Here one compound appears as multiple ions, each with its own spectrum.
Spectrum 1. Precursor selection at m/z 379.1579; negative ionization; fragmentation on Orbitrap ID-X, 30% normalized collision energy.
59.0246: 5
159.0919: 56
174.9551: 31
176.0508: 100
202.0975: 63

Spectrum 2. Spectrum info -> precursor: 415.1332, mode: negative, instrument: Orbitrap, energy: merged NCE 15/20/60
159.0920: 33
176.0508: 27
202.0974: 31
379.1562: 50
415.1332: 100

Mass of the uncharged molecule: 380.1652 from 379.1579 as [M-H]-, 380.1638 from 415.1332 as [M+Cl]-.
1. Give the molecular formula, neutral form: C21H21FN4O2
2. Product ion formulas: from the [M-H]- precursor, 59.0246 CH3N2O-
3. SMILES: O=C(NCCc1c[nH]c2ccccc12)NC1CC(=O)N(c2ccc(F)cc2)C1
